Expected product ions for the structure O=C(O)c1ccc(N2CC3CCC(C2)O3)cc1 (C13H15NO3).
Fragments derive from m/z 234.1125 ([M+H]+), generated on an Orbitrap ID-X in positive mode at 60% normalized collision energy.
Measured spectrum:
++ (5-30%) | 43.018 [C2H3O+]; 65.038 [C5H5+]; 71.049 [C4H7O+]; 79.054 [C6H7+]; 95.049 [C6H7O+]; 106.065 [C7H8N+]; 115.054; 118.065 [C8H8N+]; 131.073 [C9H9N+]; 132.081 [C9H10N+]; 144.081 [C10H10N+]; 148.039 [C8H6NO2+]; 216.102 [C13H14NO2+]
+++ (above 30% of base peak) | 117.057 [C8H7N+]; 130.065 [C9H8N+]; 150.055 [C8H8NO2+]
